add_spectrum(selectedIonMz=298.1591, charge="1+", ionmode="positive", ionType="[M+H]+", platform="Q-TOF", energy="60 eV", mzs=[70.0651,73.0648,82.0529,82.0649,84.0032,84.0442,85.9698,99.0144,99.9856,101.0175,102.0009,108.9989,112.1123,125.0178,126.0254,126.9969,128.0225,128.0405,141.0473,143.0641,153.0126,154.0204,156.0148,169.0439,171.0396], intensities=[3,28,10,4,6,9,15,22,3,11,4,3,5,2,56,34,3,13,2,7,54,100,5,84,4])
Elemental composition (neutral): C14H23N3O2S
Inferred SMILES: C1C(C)OC(C)(C)CN1C(=O)Nc1ncc(C(C)C)s1
